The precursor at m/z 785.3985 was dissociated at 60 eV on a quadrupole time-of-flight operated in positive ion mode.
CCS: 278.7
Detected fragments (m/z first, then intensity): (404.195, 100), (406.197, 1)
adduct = [2M+Na]+
neutral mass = 381.2052
formula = C22H27N3O3
precursor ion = C44H54N6NaO6+
